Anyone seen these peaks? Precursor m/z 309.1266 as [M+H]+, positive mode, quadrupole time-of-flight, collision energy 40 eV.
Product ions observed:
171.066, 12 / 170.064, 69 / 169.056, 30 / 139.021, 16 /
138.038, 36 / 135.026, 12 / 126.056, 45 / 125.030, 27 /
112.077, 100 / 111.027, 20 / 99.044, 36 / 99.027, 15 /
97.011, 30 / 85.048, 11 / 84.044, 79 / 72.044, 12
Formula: C15H20N2O3S. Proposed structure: CCN1CC(C(=O)N2CCOC(c3cccs3)C2)CC1=O.
